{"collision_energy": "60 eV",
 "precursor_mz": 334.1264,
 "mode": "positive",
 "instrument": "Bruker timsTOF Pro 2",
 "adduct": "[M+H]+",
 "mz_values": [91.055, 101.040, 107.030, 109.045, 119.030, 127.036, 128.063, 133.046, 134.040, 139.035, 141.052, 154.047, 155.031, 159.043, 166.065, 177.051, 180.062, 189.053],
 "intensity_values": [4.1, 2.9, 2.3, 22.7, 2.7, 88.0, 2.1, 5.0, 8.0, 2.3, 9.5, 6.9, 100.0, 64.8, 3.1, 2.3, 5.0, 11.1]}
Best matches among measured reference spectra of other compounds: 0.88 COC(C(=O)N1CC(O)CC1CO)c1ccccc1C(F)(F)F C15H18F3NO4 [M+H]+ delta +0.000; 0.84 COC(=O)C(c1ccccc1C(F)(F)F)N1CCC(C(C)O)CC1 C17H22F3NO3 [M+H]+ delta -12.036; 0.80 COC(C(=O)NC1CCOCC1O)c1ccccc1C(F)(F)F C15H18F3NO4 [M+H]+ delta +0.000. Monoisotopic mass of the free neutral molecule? 333.1188. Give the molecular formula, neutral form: C15H18F3NO4. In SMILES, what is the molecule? COC(C(=O)NC1COCCC1O)c1ccccc1C(F)(F)F. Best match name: rac-N-[(3R,4R)-4-hydroxyoxan-3-yl]-2-methoxy-2-[2-(trifluoromethyl)phenyl]acetamide.
